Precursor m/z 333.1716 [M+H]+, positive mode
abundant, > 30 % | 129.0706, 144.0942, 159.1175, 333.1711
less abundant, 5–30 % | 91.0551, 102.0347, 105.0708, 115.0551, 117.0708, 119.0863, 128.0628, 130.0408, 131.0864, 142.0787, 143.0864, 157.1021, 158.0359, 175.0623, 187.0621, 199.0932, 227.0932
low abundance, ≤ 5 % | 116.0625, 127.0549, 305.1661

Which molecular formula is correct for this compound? C20H20N4O
Proposed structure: Cc1cccc(C2CCCN2C(=O)c2nnc3ccccc3n2)c1C
Instrument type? Bruker timsTOF Pro 2
Collision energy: 20/40/60 eV combined
CCS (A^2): 255.8
